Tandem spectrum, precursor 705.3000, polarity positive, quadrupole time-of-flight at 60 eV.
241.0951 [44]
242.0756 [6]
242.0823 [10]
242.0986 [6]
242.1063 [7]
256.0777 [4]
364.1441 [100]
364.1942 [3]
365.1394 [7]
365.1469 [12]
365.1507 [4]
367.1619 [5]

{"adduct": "[2M+Na]+", "formula": "C19H20FN3O2", "fragments": "241.0951 C12H14N2NaO2+", "name": "1-(3-fluorobenzoyl)-N-(6-methylpyridin-2-yl)piperidine-3-carboxamide", "smiles": "c1(C)cccc(NC(=O)C2CCCN(C(=O)c3cccc(F)c3)C2)n1"}
